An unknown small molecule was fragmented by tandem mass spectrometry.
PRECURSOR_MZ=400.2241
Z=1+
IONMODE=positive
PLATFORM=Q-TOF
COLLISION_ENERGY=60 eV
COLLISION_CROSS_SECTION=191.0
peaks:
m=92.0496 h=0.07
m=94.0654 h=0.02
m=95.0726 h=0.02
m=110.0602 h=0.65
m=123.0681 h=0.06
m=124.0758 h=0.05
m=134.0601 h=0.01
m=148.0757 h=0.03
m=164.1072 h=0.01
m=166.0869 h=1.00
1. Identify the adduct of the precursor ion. [M+H]+
2. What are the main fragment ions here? 166.0869 C9H12NO2+; 124.0758 C7H10NO+; 123.0681 C7H9NO+; 110.0602 C6H8NO+; 92.0496 C6H6N+
3. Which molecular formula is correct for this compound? C22H29N3O4
4. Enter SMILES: CCOc1ccccc1N1CCN(C(=O)C(C)(O)Cn2ccc(C)cc2=O)CC1
5. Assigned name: 1-{3-[4-(2-ethoxyphenyl)piperazin-1-yl]-2-hydroxy-2-methyl-3-oxopropyl}-4-methyl-1,2-dihydropyridin-2-one
